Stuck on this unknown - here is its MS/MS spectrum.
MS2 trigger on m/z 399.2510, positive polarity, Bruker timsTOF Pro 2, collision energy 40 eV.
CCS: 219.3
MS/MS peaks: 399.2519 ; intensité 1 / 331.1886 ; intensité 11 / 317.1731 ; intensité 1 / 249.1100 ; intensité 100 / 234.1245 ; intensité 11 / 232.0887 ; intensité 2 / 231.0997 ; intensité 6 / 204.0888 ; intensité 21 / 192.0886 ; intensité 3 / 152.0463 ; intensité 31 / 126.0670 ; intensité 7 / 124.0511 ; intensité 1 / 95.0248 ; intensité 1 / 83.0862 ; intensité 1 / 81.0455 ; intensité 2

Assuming [M+H]+, what neutral mass results? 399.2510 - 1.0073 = 398.2437 Da.
With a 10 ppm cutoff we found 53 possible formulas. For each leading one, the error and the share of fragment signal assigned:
C16H33F3N6S -0.6 ppm, 98%
C18H31FN6O3 -1.1 ppm, 99%
C21H30N6O2 +1.8 ppm, 99%
C19H35N4O3P -2.4 ppm, 99%
C16H31ClN10 +3.9 ppm, 95%
Tie-break: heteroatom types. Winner C21H30N6O2 (+1.8 ppm, RDBE 10); runner-up C18H31FN6O3 needs more element kinds.
Identify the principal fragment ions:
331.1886 C16H23N6O2+, loss of C5H8
249.1100 C10H13N6O2+, loss of C11H18
234.1245 C12H16N3O2+, loss of C9H15N3
231.0997 C10H11N6O+, loss of C11H20O
204.0888 C9H10N5O+, loss of C12H21NO
152.0463 C6H6N3O2+, loss of C15H25N3
126.0670 C5H8N3O+, loss of C16H23N3O
Everything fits 1-[(cyclohexylcarbamoyl)methyl]-N-(1-cyclopentyl-5-methyl-1H-pyrazol-4-yl)-1H-pyrazole-4-carboxamide, C21H30N6O2, SMILES C1CCC(NC(=O)Cn2cc(C(=O)Nc3cnn(C4CCCC4)c3C)cn2)CC1.
